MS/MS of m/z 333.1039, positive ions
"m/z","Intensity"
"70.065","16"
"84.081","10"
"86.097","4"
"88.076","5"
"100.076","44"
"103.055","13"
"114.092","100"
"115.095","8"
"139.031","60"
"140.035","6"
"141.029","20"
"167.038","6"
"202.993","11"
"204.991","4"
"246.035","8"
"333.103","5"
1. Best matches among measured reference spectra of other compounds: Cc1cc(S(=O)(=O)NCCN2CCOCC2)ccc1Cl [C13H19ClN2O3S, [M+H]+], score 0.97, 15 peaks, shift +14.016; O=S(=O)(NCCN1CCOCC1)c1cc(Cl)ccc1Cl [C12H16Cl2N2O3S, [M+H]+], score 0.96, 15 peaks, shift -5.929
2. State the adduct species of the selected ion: [M+H]+
3. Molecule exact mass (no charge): 332.0961
4. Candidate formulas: C14H21ClN2O3S (+1.5 ppm), C10H19F3N4OS2 (+4.2 ppm), C11H21FO8S (+7.5 ppm), C10H25N2O4PS2 (-8.2 ppm), C10H17N6O5P (-9.6 ppm); 79 CHNOPSFCl formulas within 10 ppm
5. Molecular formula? C14H21ClN2O3S
6. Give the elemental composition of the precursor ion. C14H22ClN2O3S+
7. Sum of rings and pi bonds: 5
8. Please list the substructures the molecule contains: tertiary amine; sulfonamide; benzene ring; morpholine; aryl chloride
9. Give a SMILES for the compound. Cc1cc(S(=O)(=O)NCCN2CCOCC2)c(C)cc1Cl
10. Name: 4-chloro-2,5-dimethyl-N-[2-(morpholin-4-yl)ethyl]benzene-1-sulfonamide
11. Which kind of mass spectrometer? Bruker timsTOF Pro 2
12. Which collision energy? 40 eV
13. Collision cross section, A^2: 174.9
